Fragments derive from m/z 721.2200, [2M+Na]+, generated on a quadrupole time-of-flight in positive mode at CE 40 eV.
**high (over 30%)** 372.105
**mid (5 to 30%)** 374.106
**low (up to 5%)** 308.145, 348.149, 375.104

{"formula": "C18H20FNO3S"}
